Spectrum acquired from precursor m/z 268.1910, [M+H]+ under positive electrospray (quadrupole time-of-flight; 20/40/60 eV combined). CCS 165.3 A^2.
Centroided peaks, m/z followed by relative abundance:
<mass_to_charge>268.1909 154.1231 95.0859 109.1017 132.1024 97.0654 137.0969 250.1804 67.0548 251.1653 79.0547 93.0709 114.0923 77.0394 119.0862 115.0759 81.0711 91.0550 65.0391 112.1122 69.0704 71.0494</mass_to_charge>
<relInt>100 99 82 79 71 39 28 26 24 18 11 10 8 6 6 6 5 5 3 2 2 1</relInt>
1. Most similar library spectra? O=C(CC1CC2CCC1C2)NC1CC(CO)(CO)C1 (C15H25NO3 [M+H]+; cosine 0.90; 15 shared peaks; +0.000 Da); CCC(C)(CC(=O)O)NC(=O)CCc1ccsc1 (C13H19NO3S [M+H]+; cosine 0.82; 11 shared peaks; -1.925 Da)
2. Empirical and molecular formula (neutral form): C15H25NO3
3. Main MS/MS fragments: 250.1804 C15H24NO2+, 154.1231 C9H16NO+, 137.0969 C9H13O+, 132.1024 C6H14NO2+, 109.1017 C8H13+, 97.0654 C6H9O+, 95.0859 C7H11+, 67.0548 C5H7+
4. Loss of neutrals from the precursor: H2O (water) to 250.1804
5. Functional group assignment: amide, alcohol
6. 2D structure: O=C(CC1CC2CCC1C2)NC1(CO)CCOCC1
